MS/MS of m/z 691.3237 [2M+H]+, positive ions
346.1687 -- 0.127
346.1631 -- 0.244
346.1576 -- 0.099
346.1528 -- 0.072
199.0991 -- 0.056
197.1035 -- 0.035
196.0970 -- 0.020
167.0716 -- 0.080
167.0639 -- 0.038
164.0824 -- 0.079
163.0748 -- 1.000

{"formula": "C19H23NO5", "fragments": "346.1631 C19H24NO5+; 199.0991 C13H13NO+; 167.0716 C9H11O3+; 164.0824 C10H12O2+; 163.0748 C10H11O2+", "smiles": "O=C(O)C12CCC(C(=O)NCc3ccc4c(c3)OCCCO4)(CC1)C2", "name": "4-{[(3,4-dihydro-2H-1,5-benzodioxepin-7-yl)methyl]carbamoyl}bicyclo[2.2.1]heptane-1-carboxylic acid", "instrument": "Bruker timsTOF Pro 2", "collision_energy": "40 eV", "ccs": "267.9"}
